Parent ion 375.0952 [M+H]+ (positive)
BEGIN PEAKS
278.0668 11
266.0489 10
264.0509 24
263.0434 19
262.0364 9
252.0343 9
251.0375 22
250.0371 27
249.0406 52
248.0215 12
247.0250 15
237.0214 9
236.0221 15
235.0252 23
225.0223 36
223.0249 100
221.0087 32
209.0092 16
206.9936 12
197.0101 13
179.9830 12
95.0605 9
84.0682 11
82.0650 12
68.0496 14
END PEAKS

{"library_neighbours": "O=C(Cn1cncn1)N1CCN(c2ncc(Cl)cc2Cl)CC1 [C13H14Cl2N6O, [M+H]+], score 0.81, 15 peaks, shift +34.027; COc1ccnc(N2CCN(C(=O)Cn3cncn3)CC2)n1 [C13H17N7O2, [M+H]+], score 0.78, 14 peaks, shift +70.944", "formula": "C14H14ClF3N6O", "fragments": "264.0509 C10H10ClF3N3+; 250.0371 C9H8ClF3N3+; 249.0406 C10H9ClF3N2+; 247.0250 C10H7ClF3N2+; 235.0252 C9H7ClF3N2+; 223.0249 C8H7ClF3N2+; 221.0087 C8H5ClF3N2+; 209.0092 C7H5ClF3N2+", "smiles": "O=C(Cn1ccnn1)N1CCN(c2ncc(C(F)(F)F)cc2Cl)CC1", "instrument": "Bruker timsTOF Pro 2", "collision_energy": "40 eV", "ccs": "176.2"}
